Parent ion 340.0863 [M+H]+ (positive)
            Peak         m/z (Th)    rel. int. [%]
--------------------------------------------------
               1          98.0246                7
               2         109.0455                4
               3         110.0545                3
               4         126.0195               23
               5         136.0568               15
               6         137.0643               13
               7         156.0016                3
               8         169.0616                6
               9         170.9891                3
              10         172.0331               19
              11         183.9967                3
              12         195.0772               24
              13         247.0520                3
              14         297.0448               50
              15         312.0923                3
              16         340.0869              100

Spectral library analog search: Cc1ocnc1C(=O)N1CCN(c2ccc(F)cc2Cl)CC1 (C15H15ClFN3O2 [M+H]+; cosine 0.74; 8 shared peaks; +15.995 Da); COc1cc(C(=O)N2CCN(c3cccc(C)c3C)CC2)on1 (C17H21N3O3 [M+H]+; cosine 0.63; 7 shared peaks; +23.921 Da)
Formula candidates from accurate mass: C15H15ClFN3O3 (+1.3 ppm), C10H18ClF4N3OS (-1.5 ppm), C17H14N3O3P (+5.1 ppm), C15H15ClF5N (-6.8 ppm); 87 CHNOPSFCl formulas within 10 ppm
Provide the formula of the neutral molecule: C15H15ClFN3O3
Fragment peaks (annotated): 297.0448 C13H11ClFN2O3+, 195.0772 C9H11N2O3+, 126.0195 C5H4NO3+
Fingerprint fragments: 109.0455 = fluorobenzyl
Calc. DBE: 9
Identify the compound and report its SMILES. COc1cc(C(=O)N2CCN(c3ccc(F)cc3Cl)CC2)on1
Instrument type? Bruker timsTOF Pro 2
CE: 20/40/60 eV combined
CCS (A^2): 177.7
